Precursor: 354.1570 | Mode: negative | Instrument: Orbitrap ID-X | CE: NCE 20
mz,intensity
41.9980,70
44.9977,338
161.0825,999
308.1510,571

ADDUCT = [M+HCOO]-
FORMULA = C17H19N5O
FRAGMENTS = 308.1510 C17H18N5O-, 161.0825 C8H9N4-, 41.9980 CNO-
DIAGNOSTIC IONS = 41.9980 = cyanate
NAME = 3-{2-ETHYL-[1,2,4]TRIAZOLO[1,5-A]PYRIDIN-8-YL}-1-(2-PHENYLETHYL)UREA
SMILES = CCc1nc2c(NC(=O)NCCc3ccccc3)cccn2n1
